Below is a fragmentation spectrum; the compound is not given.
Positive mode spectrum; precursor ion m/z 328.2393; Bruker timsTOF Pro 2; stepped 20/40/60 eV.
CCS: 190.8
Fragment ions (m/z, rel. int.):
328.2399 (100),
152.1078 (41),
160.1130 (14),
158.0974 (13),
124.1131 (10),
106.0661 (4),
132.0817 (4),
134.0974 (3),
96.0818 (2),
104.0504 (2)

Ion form [M+H]+; neutral M computed as 328.2393 - 1.0073 = 327.2320.
Exam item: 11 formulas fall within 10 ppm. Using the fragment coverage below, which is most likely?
C17H30FN3O2 -0.6 ppm, 64%
C18H34NO2P -2.1 ppm, 64%
C19H34ClNO -2.7 ppm, 57%
C20H29N3O +2.9 ppm, 100%
C17H33N3OS -7.4 ppm, 64%
Chosen: C20H29N3O. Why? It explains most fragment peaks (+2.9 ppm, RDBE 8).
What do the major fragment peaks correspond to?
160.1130 C11H14N+, loss of C9H16N2O
158.0974 C11H12N+, loss of C9H18N2O
152.1078 C9H14NO+, loss of C11H16N2
132.0817 C9H10N+, loss of C11H20N2O
124.1131 C8H14N+, loss of C12H16N2O
106.0661 C7H8N+, loss of C13H22N2O
Top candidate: 1-cyclopropyl-N-(1-phenylpiperidin-4-yl)piperidine-4-carboxamide, C20H29N3O, SMILES O=C(NC1CCN(c2ccccc2)CC1)C1CCN(C2CC2)CC1
